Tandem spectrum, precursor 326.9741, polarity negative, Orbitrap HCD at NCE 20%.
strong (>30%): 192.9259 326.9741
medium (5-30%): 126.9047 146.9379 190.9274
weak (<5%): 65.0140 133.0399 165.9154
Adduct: [M-H]-
Formula: C10H9IN4O
Fragments: 192.9259 C3H2IN2-; 126.9047 I-
Diagnostic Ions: 126.9047 = iodide
Smiles: O=C(NCc1ccccn1)c1[nH]ncc1I
Name: 4-iodo-N-(2-pyridinylmethyl)-1H-pyrazole-3-carboxamide
